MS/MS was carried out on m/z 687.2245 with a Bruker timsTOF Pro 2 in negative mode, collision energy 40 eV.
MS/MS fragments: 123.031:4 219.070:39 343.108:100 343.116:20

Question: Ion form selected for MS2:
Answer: [2M-H]-
Question: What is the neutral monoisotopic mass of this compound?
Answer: 344.1152
Question: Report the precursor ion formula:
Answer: C32H33Cl2N12O2-
Question: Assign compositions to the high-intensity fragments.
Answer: 343.108 C16H16ClN6O-, 219.070 C12H12ClN2-, 123.031 C4H3N4O-
Question: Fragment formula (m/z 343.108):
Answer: C16H16ClN6O-
Question: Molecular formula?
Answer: C16H17ClN6O
Question: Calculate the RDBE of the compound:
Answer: 11
Question: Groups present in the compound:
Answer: amide, benzene ring, pyrazole, aryl chloride
Question: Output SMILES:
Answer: CC(C)c1c(C(=O)NCc2nnc[nH]2)cnn1-c1ccccc1Cl
